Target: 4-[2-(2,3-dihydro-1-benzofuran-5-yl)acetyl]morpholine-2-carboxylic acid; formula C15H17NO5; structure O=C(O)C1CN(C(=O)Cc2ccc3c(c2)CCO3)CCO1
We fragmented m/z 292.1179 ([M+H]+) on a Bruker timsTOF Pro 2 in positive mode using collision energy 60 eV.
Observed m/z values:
- LARGE (30-100%): 133.066, 105.070
- MEDIUM (5-30%): 79.054, 77.039, 103.055, 86.060
- SMALL (0-5%): 115.054
Collision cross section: 165.3
